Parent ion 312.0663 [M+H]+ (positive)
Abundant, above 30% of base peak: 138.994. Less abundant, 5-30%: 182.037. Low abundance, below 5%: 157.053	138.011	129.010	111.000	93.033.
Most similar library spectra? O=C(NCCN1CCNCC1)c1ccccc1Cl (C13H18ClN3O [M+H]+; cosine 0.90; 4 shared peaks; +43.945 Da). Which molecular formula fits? C14H15Cl2N3O. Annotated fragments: 182.037 C9H9ClNO+, 138.994 C7H4ClO+. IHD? 8. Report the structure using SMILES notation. Cc1nn(CCNC(=O)c2ccccc2Cl)c(C)c1Cl. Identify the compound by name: 2-chloro-N-[2-(4-chloro-3,5-dimethyl-1H-pyrazol-1-yl)ethyl]benzamide. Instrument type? Orbitrap ID-X. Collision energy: 60% (normalized).
